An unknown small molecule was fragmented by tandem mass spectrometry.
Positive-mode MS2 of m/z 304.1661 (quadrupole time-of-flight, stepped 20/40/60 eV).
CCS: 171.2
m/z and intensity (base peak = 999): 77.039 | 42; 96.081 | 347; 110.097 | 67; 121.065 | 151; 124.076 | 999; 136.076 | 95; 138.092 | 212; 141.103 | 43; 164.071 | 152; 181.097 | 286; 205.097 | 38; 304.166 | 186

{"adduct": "[M+H]+", "formula": "C16H21N3O3", "smiles": "O=C(NC1CC(=O)N(C2CC2)C1)N1CCCc2occc2C1"}
